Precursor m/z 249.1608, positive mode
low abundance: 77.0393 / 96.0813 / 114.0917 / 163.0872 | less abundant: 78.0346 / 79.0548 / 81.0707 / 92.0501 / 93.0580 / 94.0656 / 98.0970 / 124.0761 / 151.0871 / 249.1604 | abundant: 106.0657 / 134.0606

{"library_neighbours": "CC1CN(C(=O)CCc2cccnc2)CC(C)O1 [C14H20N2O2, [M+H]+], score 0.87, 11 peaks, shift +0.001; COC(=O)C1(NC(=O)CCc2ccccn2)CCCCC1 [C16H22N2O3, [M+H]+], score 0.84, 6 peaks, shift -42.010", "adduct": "[M+H]+", "neutral_mass": "248.1525", "candidate_formulas": "C13H25ClO2 (-3.2 ppm), C14H20N2O2 (+4.2 ppm), C11H24N2O2S (-9.4 ppm); 7 CHNOPSFCl formulas within 10 ppm", "formula": "C14H20N2O2", "smiles": "CC1(C)C(O)CCN1C(=O)CCc1cccnc1", "instrument": "Bruker timsTOF Pro 2", "collision_energy": "40 eV"}
